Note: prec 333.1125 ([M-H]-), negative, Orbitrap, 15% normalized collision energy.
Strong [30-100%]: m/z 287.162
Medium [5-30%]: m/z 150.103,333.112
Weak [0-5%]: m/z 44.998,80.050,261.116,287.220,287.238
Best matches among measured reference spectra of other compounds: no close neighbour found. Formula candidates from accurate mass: C16H19ClN4O2 (+0.4 ppm), C22H19FS (+1.9 ppm), C15H27O2PS2 (+2.3 ppm), C14H23O7P (+4.9 ppm); 39 CHNOPSFCl formulas within 5 ppm. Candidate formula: C16H19ClN4O2. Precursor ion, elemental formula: C16H18ClN4O2-.
